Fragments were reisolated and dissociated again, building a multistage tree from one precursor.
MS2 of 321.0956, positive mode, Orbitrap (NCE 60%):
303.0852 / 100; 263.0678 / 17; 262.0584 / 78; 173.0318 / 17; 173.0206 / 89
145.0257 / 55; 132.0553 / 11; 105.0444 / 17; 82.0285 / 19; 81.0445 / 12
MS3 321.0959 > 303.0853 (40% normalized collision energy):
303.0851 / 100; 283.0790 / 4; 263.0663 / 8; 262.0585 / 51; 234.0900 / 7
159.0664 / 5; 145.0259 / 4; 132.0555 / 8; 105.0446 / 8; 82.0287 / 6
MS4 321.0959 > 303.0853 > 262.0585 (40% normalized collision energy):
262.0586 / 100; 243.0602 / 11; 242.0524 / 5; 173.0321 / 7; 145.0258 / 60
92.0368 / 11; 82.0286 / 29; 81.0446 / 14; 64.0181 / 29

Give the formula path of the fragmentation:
C15H12F3N4O+ -(H2O)-> C15H10F3N4+ -(C2H3N)-> C13H7F3N3+
adduct: [M+H]+
formula: C15H11F3N4O
name: N-{2-METHYL-[1,2,4]TRIAZOLO[1,5-A]PYRIDIN-8-YL}-3-(TRIFLUOROMETHYL)BENZAMIDE
smiles: c1ccc(C(F)(F)F)cc1C(=O)Nc1cccn2nc(C)nc12
